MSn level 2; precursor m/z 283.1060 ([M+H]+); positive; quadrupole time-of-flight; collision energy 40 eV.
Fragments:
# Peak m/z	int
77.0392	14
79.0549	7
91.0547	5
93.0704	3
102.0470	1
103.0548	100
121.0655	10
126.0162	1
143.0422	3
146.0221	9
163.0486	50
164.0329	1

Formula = C14H13F3N2O
Smiles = OCC(Nc1ccc(C(F)(F)F)cn1)c1ccccc1
Name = (2S)-2-phenyl-2-{[5-(trifluoromethyl)pyridin-2-yl]amino}ethan-1-ol
